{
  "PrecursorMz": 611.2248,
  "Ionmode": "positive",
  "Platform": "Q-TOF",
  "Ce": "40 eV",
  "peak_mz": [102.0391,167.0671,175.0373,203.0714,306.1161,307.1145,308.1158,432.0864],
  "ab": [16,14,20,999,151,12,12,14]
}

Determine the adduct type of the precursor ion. [2M+H]+
Formula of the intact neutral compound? C16H19NO3S
Identify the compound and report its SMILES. CCOc1ccc2c(c1)C=C(C(=O)N1CCSCC1)CO2
What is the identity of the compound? 4-(6-ethoxy-2H-chromene-3-carbonyl)thiomorpholine
